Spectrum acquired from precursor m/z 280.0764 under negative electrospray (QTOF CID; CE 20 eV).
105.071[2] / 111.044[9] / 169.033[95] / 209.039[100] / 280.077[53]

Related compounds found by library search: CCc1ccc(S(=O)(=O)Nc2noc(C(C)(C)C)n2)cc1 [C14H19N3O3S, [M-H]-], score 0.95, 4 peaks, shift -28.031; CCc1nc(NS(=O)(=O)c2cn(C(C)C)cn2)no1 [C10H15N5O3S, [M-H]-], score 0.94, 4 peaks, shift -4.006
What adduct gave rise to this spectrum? [M-H]-
Formula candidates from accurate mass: C12H15N3O3S (+0.9 ppm), C17H12FNO2 (-5.4 ppm), C7H15F4N3O2S (+5.6 ppm), C12H18ClF2NS (+7.2 ppm), C12H15F4NS (-8.7 ppm); 33 CHNOPSFCl formulas within 10 ppm
Neutral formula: C12H15N3O3S
Precursor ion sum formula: C12H14N3O3S-
Assigned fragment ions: 169.033 C8H9O2S-
Calc. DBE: 7
Functional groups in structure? sulfonamide; benzene ring
Elucidated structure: CCc1nnc(NS(=O)(=O)c2ccc(C)cc2C)o1
